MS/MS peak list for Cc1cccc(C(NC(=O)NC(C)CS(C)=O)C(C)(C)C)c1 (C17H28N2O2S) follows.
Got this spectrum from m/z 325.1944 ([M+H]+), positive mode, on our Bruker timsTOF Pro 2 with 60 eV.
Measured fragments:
strong (>30%): 105.070 119.086
medium (5-30%): 91.054 77.038 79.054 103.054 117.070 79.021 101.071
weak (<5%): 115.054 93.070 105.037 69.070
